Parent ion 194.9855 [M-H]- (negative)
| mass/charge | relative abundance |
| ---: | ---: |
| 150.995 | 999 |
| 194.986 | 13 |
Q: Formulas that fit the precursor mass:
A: C9H5ClO3 (+0.3 ppm), C8H5O4P (+1.2 ppm), C7H7ClF2S (+1.4 ppm), C4H6Cl2N4O (+4.6 ppm), C5H6FO5P (-4.7 ppm); 6 CHNOPSFCl formulas within 5 ppm
Q: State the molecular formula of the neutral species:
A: C9H5ClO3
Q: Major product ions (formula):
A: 150.995 C8H4ClO-
Q: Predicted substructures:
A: carboxylic acid; benzene ring; furan; aryl chloride
Q: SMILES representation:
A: O=C(O)c1oc2ccccc2c1Cl
Q: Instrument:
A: Orbitrap ID-X
Q: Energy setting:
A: stepped or merged NCE 15/20/60
